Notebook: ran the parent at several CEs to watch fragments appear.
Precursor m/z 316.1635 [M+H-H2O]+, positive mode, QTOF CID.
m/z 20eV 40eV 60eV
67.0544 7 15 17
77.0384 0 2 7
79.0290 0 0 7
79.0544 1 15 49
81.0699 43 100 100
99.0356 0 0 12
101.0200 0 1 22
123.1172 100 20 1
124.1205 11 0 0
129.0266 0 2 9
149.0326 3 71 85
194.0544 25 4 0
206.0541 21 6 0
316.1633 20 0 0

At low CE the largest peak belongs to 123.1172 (C9H15+); by high CE, 81.0699 (C6H9+) is largest.
{"fragments": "206.0541 C7H7F3N3O+; 194.0544 C6H7F3N3O+; 149.0326 C5H4F3N2+; 123.1172 C9H15+; 99.0356 C4H4FN2+; 81.0699 C6H9+; 79.0544 C6H7+; 67.0544 C5H7+", "formula": "C15H22F3N3O2", "smiles": "CC(O)(CNC(=O)Cn1ccc(C(F)(F)F)n1)C1CCCCC1"}
